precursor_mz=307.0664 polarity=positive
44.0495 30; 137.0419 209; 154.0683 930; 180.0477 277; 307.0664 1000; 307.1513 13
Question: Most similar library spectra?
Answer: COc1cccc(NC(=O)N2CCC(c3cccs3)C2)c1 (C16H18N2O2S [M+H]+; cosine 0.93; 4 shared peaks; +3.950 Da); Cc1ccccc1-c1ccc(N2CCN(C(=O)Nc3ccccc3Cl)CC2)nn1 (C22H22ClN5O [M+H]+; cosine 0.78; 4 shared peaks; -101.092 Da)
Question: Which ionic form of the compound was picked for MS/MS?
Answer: [M+H]+
Question: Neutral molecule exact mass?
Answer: 306.0594
Question: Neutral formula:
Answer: C15H15ClN2OS
Question: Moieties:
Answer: urea; benzene ring; pyrrolidine; thiophene; aryl chloride
Question: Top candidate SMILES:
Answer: O=C(Nc1cccc(Cl)c1)N1CCC(c2ccsc2)C1
Question: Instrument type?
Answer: Orbitrap ID-X
Question: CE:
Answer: NCE 20%
